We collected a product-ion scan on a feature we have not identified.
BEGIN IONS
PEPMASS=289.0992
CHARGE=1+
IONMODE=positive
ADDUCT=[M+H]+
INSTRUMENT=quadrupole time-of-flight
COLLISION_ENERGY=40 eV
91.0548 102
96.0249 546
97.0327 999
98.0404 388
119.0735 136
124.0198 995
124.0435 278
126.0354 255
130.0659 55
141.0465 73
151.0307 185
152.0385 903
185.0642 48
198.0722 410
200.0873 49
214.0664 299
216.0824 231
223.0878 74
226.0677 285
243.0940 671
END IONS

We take [M+H]+, so the intact neutral weighs 289.0992 - 1.0073 = 288.0919 Da.
Accurate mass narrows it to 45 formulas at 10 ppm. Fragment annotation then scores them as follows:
C12H14F2N2O4 -0.8 ppm, 86%
C9H21ClN2O4S +3.0 ppm, 89%
C15H13FN2O3 +3.1 ppm, 100%
C8H21N2O5PS +3.6 ppm, 89%
C9H14FN6O2P +6.7 ppm, 96%
Taking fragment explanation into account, C15H13FN2O3 ranks highest (+3.1 ppm; RDBE 10).
Product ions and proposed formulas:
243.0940 C14H12FN2O+, loss of formic acid (or H2O + CO) (CH2O2)
152.0385 C7H5FN2O+, loss of C8H9O2
124.0198 C6H3FNO+, loss of C9H11NO2
97.0327 C5H4FN+, loss of C10H10NO3
96.0249 C5H3FN+, loss of C10H11NO3
Putative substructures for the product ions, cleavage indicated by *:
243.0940 *C(Cc1ccccc1)NC(=O)c1cncc(F)c1
152.0385 *C(*)NC(=O)c1cncc(F)c1
124.0198 *C(=O)c1cncc(F)c1
97.0327 *c1cncc(F)c1
Answer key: (2S)-2-[(5-fluoropyridin-3-yl)formamido]-3-phenylpropanoic acid (C15H13FN2O3); SMILES O=C(NC(Cc1ccccc1)C(=O)O)c1cncc(F)c1
